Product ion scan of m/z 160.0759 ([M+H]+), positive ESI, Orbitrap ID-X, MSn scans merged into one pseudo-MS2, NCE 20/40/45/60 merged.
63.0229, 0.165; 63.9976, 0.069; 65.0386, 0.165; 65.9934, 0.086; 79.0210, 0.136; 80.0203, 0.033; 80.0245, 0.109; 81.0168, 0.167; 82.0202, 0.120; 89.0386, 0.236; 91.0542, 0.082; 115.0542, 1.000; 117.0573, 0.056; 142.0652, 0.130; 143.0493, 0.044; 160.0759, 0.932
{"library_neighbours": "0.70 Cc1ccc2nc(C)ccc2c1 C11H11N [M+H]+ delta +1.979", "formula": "C10H9NO", "fragments": "142.0652 C10H8N+; 117.0573 C8H7N+; 115.0542 C9H7+; 91.0542 C7H7+; 89.0386 C7H5+", "neutral_losses": "H2O (water) to 142.0652", "class": "Indanes / Indanones", "smiles": "NC=C1Cc2ccccc2C1=O", "name": "Drinidene"}
